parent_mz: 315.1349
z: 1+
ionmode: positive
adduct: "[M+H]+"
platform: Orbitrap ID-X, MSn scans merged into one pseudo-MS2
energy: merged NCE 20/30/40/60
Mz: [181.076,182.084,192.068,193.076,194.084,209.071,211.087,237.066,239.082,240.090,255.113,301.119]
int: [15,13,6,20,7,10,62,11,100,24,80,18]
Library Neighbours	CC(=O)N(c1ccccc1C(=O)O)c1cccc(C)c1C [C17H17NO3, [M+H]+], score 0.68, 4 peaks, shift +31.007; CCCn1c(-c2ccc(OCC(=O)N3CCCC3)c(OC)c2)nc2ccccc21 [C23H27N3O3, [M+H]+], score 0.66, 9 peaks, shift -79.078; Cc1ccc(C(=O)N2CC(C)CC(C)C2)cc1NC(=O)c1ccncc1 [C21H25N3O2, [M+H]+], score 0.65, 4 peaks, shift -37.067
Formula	C17H18N2O4
Fragments	301.119 C16H17N2O4+; 255.113 C15H15N2O2+; 240.090 C14H12N2O2+; 239.082 C14H11N2O2+; 211.087 C13H11N2O+; 193.076 C13H9N2+; 182.084 C12H10N2+; 181.076 C12H9N2+
Class	Pyridoindoles
Groups	ester, methoxy, benzene ring, pyridine, indole
Smiles	CCc1c(C(=O)OC)ncc2[nH]c3cc(OC)c(OC)cc3c12
Name	DMCM
